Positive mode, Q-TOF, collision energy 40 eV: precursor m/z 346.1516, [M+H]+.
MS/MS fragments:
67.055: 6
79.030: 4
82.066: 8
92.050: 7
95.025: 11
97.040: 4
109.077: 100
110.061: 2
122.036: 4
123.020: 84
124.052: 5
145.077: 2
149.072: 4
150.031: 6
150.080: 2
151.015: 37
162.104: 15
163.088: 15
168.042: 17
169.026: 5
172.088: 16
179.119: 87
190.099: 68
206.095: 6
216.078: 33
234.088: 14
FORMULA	C16H19N5O4
SMILES	CC(C)c1nc(C2(NC(=O)c3cnc(C(=O)O)cn3)CCCC2)no1
NAME	5-({1-[5-(propan-2-yl)-1,2,4-oxadiazol-3-yl]cyclopentyl}carbamoyl)pyrazine-2-carboxylic acid
